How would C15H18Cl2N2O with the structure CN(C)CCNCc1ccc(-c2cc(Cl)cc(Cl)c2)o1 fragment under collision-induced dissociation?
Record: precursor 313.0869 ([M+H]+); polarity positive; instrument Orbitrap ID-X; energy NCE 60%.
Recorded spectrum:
| m/z | rel. int. | ion |
|---|---|---|
| 72.080 | 2 | C4H10N+ |
| 126.046 | 2 |  |
| 161.015 | 5 | C10H6Cl+ |
| 162.023 | 100 | C10H7Cl+ |
| 172.956 | 8 |  |
| 179.026 | 5 | C10H8ClO+ |
| 189.021 | 9 |  |
| 196.992 | 8 | C10H7Cl2+ |
| 224.987 | 90 | C11H7Cl2O+ |
